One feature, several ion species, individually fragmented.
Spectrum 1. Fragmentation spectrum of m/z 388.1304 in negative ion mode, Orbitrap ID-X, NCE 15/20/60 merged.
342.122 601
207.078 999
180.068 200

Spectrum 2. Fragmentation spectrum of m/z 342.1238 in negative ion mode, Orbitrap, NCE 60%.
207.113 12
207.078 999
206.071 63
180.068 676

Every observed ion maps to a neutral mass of 343.1322 from 388.1304 as [M+HCOO]-; 343.1311 from 342.1238 as [M-H]-.
- Give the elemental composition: C21H17N3O2
- For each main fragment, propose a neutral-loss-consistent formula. from the [M-H]- precursor, 207.078 C13H9N3-; 206.071 C13H8N3-
- Propose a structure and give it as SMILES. c1cc(NCc2ccc3c(c2)OCO3)cc(-c2nc3ccccc3[nH]2)c1
